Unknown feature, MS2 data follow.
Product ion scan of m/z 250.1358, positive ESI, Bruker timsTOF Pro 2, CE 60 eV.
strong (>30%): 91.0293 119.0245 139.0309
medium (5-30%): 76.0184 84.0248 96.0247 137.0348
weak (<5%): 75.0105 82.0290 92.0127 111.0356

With [M+H]+ as the ion type, we get M = 250.1358 - 1.0073 = 249.1285.
Within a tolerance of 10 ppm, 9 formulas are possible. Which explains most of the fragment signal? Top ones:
C15H20ClN +0.4 ppm, 49%
C13H16FN3O +3.1 ppm, 97%
C11H21FNO2P -3.5 ppm, 63%
C12H21ClFNO -4.2 ppm, 58%
C16H15N3 +7.7 ppm, 49%
Selected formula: C13H16FN3O (error +3.1 ppm, RDBE 7).
Fragment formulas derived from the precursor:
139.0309 C6H4FN2O+, loss of C7H13N
119.0245 C6H3N2O+, loss of C7H14FN
96.0247 C5H3FN+, loss of C8H14N2O
91.0293 C5H3N2+, loss of C8H14FNO
76.0184 C5H2N+, loss of C8H15FN2O
We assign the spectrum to 3-cyclobutyl-N-(6-fluoropyridin-3-yl)azetidine-1-carboxamide, formula C13H16FN3O, SMILES O=C(Nc1ccc(F)nc1)N1CC(C2CCC2)C1.
